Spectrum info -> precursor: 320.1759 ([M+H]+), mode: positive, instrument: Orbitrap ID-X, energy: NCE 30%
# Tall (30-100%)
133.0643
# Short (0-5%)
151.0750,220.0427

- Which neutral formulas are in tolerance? C20H21N3O (+0.5 ppm), C10H19F2N9O (+1.8 ppm), C17H22FN3O2 (-3.1 ppm); 11 CHNOPSFCl formulas within 5 ppm
- MolecularFormula: C20H21N3O
- Enter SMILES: C1C(n2c(C)nc3ccccc32)CN1Cc1ccc2c(c1)CCO2
